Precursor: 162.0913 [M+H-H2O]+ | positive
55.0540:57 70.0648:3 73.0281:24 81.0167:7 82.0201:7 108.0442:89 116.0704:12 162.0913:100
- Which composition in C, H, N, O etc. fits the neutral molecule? C10H13NO2
- Deduce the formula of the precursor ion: C10H12NO+
- Note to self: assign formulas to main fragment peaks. 108.0442 C6H6NO+; 55.0540 C4H7+
- Name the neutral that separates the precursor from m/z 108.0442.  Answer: C4H6
- Give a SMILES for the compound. C1CC1Cn1ccc(C(=O)O)c1C
- Instrument: Orbitrap ID-X
- CE: 20% (normalized)
